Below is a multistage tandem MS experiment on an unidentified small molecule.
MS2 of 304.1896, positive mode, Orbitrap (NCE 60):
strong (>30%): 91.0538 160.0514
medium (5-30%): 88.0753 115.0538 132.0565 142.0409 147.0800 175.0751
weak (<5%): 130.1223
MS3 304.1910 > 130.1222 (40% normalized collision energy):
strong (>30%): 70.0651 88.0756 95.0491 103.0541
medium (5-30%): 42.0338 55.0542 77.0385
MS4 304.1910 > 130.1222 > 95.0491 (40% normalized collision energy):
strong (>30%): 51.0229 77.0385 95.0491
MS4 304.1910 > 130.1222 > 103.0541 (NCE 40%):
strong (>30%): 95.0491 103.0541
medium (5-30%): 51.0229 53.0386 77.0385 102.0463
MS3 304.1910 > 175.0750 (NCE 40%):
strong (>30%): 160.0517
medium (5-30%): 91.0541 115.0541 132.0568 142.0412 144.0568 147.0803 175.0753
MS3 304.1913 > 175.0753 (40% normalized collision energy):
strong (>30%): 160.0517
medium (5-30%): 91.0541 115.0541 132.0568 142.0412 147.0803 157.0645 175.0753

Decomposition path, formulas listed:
C18H26NO3+ -(C11H10O2)-> C7H16NO+ -(CH9N)-> C6H7O+
C18H26NO3+ -(C7H15NO)-> C11H11O2+
C18H26NO3+ -(C7H15NO)-> C11H11O2+
Adduct	[M+H]+
Formula	C18H25NO3
Smiles	COc1ccc(C2CC2C(=O)N2CCC(C)OC(C)C2)cc1
